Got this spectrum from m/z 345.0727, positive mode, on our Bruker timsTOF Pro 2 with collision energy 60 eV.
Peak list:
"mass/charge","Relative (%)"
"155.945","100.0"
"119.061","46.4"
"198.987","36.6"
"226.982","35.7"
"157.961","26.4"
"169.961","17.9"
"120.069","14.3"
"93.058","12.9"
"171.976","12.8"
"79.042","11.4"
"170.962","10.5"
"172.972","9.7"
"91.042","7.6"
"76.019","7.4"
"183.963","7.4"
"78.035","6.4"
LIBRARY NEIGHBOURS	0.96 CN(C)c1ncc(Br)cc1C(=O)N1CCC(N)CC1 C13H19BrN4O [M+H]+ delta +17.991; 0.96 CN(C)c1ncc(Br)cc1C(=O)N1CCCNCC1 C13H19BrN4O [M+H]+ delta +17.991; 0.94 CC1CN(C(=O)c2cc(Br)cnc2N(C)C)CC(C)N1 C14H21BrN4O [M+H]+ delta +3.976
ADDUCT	[M+H]+
FORMULA	C13H18BrFN4O
FRAGMENTS	226.982 C8H8BrN2O+, 198.987 C7H8BrN2+, 183.963 C6H5BrN2+, 120.069 C7H8N2+
GROUPS	amide; secondary amine; pyridine; pyrrolidine; aryl bromide
SMILES	CN(C)c1ncc(Br)cc1C(=O)NCC1CC(F)CN1
